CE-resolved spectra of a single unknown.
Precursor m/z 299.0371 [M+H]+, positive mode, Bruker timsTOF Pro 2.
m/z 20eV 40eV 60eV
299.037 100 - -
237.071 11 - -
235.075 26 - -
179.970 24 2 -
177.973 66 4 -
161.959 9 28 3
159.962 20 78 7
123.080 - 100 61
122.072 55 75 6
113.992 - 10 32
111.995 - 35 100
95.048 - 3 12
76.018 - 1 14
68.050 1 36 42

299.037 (C11H12ClN4O2S+) rules the low-energy spectrum, and 111.995 (C5H3ClN+) rules the high-energy one.
1. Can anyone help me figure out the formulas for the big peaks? 177.973 C5H5ClNO2S+; 159.962 C5H3ClNOS+; 122.072 C6H8N3+; 111.995 C5H3ClN+; 76.018 C5H2N+
2. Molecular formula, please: C11H11ClN4O2S
3. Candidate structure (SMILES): O=S(=O)(Cc1nc(C2CC2)n[nH]1)c1ncccc1Cl
